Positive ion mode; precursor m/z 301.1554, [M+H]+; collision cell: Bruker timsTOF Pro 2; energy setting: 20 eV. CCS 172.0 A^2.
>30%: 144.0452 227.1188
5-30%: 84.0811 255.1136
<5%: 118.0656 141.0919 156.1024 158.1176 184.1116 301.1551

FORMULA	C17H20N2O3
SMILES	CCOC(=O)C1(NC(=O)c2cc3ccccc3[nH]2)CCCC1
